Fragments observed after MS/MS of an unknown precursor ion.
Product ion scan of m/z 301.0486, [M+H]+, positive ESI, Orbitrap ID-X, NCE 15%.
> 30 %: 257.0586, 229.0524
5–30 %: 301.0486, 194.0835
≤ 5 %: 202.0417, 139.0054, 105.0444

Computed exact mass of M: 300.0414. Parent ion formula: C14H10ClN4O2+. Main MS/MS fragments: 257.0586 C13H10ClN4+. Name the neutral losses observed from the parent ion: CO2 (carbon dioxide) to 257.0586. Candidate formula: C14H9ClN4O2. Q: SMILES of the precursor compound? c1cc(Cl)ccc1-n1nnc(C(=O)O)c1-c1ccncc1.
